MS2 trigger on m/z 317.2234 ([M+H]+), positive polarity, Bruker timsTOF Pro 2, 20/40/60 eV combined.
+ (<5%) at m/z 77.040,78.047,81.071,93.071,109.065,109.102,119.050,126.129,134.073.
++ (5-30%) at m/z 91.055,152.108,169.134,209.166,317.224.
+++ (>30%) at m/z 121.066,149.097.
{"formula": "C19H28N2O2", "smiles": "CCC(NC(=O)N1CCC2(CCC2)CC1)c1ccc(OC)cc1"}
